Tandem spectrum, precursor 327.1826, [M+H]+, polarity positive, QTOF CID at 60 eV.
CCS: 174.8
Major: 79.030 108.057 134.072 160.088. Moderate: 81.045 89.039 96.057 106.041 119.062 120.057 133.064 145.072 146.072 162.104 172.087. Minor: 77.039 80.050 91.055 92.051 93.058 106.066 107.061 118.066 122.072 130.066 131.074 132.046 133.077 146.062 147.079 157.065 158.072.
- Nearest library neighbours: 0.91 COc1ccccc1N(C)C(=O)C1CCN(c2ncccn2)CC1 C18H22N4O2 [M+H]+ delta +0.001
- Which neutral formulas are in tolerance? C11H22N10S (+1.1 ppm), C18H22N4O2 (+3.2 ppm), C10H26N6O4S (+5.2 ppm), C13H20F2N8 (-7.9 ppm); 32 CHNOPSFCl formulas within 10 ppm
- What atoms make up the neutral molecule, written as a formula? C18H22N4O2
- Structure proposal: c1ccc(COC)cc1NC(=O)C1CCN(c2ncccn2)CC1
- What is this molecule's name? N-[3-(methoxymethyl)phenyl]-1-(pyrimidin-2-yl)piperidine-4-carboxamide
